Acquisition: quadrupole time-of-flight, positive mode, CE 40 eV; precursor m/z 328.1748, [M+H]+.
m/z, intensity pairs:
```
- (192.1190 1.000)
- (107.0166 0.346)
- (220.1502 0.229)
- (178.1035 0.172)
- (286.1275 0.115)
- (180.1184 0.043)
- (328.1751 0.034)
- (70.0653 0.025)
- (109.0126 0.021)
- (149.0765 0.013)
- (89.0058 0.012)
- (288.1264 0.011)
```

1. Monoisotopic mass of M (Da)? 327.1668
2. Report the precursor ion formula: C17H27FNO2S+
3. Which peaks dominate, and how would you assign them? 286.1275 C14H21FNO2S+; 220.1502 C14H19FN+; 192.1190 C12H15FN+; 178.1035 C11H13FN+; 107.0166 C3H7O2S+
4. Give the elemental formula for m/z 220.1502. C14H19FN+
5. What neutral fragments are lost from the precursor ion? C3H6 (propene) to 286.1275
6. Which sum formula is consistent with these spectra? C17H26FNO2S
7. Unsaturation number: 5
8. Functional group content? tertiary amine, benzene ring, piperidine, aryl fluoride
9. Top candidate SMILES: CC(C)S(=O)(=O)CCCN1CCC(c2ccc(F)cc2)CC1
